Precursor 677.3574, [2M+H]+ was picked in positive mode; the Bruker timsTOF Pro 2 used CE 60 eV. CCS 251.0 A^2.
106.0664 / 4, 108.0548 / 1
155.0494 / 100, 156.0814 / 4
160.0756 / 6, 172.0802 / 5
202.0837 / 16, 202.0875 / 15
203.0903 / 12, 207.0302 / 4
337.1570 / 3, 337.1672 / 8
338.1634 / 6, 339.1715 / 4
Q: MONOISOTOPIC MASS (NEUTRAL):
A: 338.1743
Q: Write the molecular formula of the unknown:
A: C19H22N4O2
Q: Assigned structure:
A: CN(C)Cc1nc(C(C)(C)NC(=O)c2ccc3ccccc3c2)no1
